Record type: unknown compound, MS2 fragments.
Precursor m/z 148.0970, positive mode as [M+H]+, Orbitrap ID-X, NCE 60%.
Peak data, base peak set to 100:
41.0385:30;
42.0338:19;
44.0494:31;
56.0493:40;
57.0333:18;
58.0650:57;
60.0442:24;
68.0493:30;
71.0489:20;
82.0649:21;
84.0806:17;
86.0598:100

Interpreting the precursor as [M+H]+ gives M = 148.0970 - 1.0073, i.e. 147.0897 Da.
At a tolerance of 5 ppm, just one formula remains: C6H13NO3, with +1.2 ppm error and an RDBE of 1.
Product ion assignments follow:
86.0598 C4H8NO+, loss of C2H6O2
68.0493 C4H6N+, loss of C2H8O3
60.0442 C2H6NO+, loss of C4H8O2
58.0650 C3H8N+, loss of C3H6O3
56.0493 C3H6N+, loss of C3H8O3
44.0494 C2H6N+, loss of C4H8O3
41.0385 C3H5+, loss of C3H9NO3
Class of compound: Organoheterocyclic compounds > Piperidines
Which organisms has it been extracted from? Morus alba, Castanospermum australe, Xanthocercis zambesiaca, among others
Identified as Fagomine (C6H13NO3); SMILES: OCC1NCCC(O)C1O
